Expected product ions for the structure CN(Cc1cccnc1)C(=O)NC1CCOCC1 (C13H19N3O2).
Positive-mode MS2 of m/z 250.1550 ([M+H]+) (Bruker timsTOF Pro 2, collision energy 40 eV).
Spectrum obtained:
**ABUNDANT, > 30 %** 92.0502 [C6H6N+]	94.0658 [C6H8N+]
**LESS ABUNDANT, 5–30 %** 80.0503 [C5H6N+]	108.0688 [C6H8N2+]	121.0764 [C7H9N2+]	123.0922 [C7H11N2+]
**LOW ABUNDANCE, ≤ 5 %** 65.0394 [C5H5+]	82.0656 [C5H8N+]	107.0613 [C6H7N2+]	149.0715 [C8H9N2O+]
Ion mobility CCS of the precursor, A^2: 167.0
